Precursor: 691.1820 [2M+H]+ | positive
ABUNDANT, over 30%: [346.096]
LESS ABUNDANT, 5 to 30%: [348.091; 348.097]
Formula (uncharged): C17H16ClN3O3
Fragment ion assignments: 346.096 C17H17ClN3O3+
Which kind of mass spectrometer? Bruker timsTOF Pro 2
Collision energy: 20 eV
CCS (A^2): 239.5
